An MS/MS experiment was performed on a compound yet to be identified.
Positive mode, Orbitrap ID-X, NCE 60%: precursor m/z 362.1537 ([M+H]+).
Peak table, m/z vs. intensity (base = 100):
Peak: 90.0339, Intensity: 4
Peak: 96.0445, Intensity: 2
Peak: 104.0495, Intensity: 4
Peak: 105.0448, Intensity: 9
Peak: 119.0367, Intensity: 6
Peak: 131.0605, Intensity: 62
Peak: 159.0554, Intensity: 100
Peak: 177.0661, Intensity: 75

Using [M+H]+, the arithmetic 362.1537 - 1.0073 gives 361.1464 Da for M.
Taking C18H23N3O3S from the 38 candidates at 5 ppm (+1.1 ppm error, RDBE 9).
Proposed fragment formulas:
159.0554 C9H7N2O+, loss of C9H17NO2S
131.0605 C8H7N2+, loss of C10H17NO3S
Fragment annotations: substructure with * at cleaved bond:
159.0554 *C(=O)c1nc(C)n2ccccc12
131.0605 *c1nc(C)n2ccccc12
In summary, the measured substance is Cc1nc(C(=O)N2CCS(=O)(=O)C3(CCCCC3)C2)c2ccccn12, of composition C18H23N3O3S.
